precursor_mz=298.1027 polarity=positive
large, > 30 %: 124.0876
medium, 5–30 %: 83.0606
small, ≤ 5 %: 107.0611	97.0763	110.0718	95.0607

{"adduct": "[M+H]+", "candidate_formulas": "C7H15F4N3O5 (+2.2 ppm), C12H15N3O6 (-2.2 ppm), C13H16FN3O2S (+2.3 ppm), C8H17ClFN7S (+5.2 ppm), C14H17FNO3P (+8.1 ppm); 34 CHNOPSFCl formulas within 10 ppm", "formula": "C13H16FN3O2S", "rdbe": "7", "groups": "sulfonamide; benzene ring; pyrazole; aryl fluoride", "smiles": "c1cc(C)cc(S(=O)(=O)Nc2c(C)c(C)nn2C)c1F", "instrument": "Bruker timsTOF Pro 2", "collision_energy": "40 eV", "ccs": "163.4"}
